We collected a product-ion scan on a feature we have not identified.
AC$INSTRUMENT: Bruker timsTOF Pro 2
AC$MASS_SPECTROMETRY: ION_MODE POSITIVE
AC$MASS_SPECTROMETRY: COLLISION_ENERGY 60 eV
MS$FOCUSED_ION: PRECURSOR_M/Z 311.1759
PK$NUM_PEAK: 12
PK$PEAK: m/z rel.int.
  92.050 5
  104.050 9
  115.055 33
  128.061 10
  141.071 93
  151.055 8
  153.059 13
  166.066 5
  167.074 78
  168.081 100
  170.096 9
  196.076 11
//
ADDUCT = [M+H]+
FORMULA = C19H22N2O2
SMILES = Cc1nc(-c2ccccc2)ccc1C(=O)NCCC1CCCO1
